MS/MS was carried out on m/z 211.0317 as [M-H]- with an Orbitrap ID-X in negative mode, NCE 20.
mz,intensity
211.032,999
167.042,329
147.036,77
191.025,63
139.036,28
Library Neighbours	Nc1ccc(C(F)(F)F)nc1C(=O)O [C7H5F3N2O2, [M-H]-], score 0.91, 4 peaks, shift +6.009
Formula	C9H6F2N2O2
Groups	carboxylic acid; benzene ring; imidazole
Smiles	O=C(O)c1ccc2nc(C(F)F)[nH]c2c1
Name	2-(difluoromethyl)-1H-1,3-benzodiazole-5-carboxylic acid
